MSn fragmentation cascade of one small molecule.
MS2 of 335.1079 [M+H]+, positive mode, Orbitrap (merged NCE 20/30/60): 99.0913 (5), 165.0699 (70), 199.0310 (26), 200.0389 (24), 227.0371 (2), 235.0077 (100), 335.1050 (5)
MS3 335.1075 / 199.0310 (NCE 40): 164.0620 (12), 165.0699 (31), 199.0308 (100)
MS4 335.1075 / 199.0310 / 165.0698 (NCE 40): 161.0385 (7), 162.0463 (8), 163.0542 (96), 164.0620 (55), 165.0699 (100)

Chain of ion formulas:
C18H21Cl2N2+, minus C5H13ClN2 gives C13H8Cl+
Question: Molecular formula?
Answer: C18H20Cl2N2
Question: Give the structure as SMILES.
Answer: CN1CCN(C(c2cccc(Cl)c2)c2ccccc2Cl)CC1
